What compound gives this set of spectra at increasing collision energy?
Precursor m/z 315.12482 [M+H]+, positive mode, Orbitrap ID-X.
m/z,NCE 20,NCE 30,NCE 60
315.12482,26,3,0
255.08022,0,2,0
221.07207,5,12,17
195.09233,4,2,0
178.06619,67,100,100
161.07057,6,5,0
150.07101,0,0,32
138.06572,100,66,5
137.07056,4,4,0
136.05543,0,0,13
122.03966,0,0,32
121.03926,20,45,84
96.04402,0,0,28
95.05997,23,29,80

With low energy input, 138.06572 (C6H8N3O+) is the prominent product ion; with high energy input, 178.06619 (C10H9FNO+) is.
- Major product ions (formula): 221.07207 C11H10FN2O2+; 178.06619 C10H9FNO+; 150.07101 C9H9FN+; 138.06572 C6H8N3O+; 136.05543 C8H7FN+; 122.03966 C7H5FN+; 121.03926 C6H5N2O+; 96.04402 C5H6NO+
- From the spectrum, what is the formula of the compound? C16H15FN4O2
- Molecular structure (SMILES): O=C(Nc1ccccn1)NC1CC(=O)N(c2ccc(F)cc2)C1
